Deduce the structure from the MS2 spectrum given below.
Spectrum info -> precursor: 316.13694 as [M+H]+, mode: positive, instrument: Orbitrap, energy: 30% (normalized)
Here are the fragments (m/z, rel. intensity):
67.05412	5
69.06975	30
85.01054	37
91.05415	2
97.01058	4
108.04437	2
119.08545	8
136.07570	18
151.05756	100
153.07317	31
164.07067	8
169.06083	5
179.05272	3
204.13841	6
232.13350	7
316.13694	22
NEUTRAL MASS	315.1293
PRECURSOR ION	C18H22NO2S+
FRAGMENTS	153.07317 C9H13S+; 151.05756 C9H11S+; 136.07570 C8H10NO+; 85.01054 C4H5S+; 69.06975 C5H9+
FORMULA	C18H21NO2S
RDBE	9
GROUPS	amide, benzene ring, thiophene
SMILES	CCOc1ccc(NC(=O)C2(c3cccs3)CCCC2)cc1
